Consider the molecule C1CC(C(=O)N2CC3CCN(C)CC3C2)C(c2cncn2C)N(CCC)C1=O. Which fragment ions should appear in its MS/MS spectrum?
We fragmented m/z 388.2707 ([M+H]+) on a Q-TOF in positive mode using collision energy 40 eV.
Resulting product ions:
> 141.1389(0.42)
> 147.0555(0.44)
> 161.0714(0.61)
> 163.0870(0.58)
> 167.1180(0.45)
> 189.0663(0.86)
> 220.1441(0.25)
> 248.1396(1.00)
Collision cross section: 192.8
